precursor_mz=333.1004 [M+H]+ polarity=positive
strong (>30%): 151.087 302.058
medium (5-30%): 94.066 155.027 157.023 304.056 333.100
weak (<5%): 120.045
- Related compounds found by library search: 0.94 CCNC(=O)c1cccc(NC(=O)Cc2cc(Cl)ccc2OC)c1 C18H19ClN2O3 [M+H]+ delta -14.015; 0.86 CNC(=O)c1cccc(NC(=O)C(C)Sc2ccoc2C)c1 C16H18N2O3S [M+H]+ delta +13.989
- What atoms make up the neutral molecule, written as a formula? C17H17ClN2O3
- Can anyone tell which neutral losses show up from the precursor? CH5N (methylamine) to 302.058
- Structural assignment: CNC(=O)c1cccc(NC(=O)Cc2cc(Cl)ccc2OC)c1
- MS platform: Bruker timsTOF Pro 2
- Energy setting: 20 eV
- Collision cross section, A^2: 185.3
